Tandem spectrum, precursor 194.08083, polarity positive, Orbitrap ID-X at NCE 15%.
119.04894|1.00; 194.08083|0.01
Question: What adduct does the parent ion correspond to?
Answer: [M+H]+
Question: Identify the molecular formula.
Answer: C10H11NO3
Question: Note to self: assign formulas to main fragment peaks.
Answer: 119.04894 C8H7O+
Question: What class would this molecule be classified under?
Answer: Benzoic acids and derivatives
Question: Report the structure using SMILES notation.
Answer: Cc1ccccc1C(=O)NCC(=O)O
Question: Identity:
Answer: 2-Methylhippuric acid
